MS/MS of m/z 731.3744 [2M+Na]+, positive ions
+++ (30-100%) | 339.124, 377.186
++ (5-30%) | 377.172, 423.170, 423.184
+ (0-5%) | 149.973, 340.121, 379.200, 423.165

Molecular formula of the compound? C21H26N2O3. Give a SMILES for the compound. CCC1(c2ccc(NC(=O)C3C4CCCCC43)cc2)CCC(=O)NC1=O. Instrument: Bruker timsTOF Pro 2. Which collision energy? 20/40/60 eV combined.
